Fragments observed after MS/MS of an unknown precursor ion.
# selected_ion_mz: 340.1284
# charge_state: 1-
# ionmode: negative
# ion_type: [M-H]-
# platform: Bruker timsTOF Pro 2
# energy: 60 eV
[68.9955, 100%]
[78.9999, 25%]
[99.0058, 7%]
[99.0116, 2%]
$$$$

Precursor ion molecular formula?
C16H17F3N3O2-
Fragment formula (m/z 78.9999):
C2HF2O-
Empirical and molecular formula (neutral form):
C16H18F3N3O2
Substance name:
N-(3,5-dimethyl-1-phenyl-1H-pyrazol-4-yl)-3-(2,2,2-trifluoroethoxy)propanamide
What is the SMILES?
Cc1nn(-c2ccccc2)c(C)c1NC(=O)CCOCC(F)(F)F
